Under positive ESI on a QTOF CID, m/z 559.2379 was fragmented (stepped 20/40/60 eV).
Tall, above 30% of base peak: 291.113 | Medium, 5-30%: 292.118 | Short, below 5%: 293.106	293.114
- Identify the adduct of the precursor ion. [2M+Na]+
- Uncharged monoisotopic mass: 268.1245
- Molecular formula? C13H20N2O2S
- Note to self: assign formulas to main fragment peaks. 291.113 C13H20N2NaO2S+
